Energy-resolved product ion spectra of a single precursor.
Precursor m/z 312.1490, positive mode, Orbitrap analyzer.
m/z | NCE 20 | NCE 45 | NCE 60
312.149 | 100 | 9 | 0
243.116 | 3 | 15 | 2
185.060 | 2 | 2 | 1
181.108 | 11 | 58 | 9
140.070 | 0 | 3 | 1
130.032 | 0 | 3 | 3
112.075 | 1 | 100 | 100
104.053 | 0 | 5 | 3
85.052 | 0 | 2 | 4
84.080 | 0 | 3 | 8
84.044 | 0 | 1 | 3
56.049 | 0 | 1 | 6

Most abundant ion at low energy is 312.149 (C13H22N5O2S+); at high energy it is 112.075 (C6H10NO+).
1. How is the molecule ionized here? [M+H]+
2. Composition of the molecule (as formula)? C13H21N5O2S
3. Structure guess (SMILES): O=C(C1CN(CCn2nccn2)CCO1)N1CCSCC1
